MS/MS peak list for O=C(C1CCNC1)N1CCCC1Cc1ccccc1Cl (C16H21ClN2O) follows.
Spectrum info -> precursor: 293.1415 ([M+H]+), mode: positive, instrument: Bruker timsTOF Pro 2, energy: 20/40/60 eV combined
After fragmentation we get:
293.1420	999
125.0157	362
264.1151	302
196.0889	278
208.0896	267
98.0602	227
70.0654	153
129.0701	54
Ion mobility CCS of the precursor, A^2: 164.7
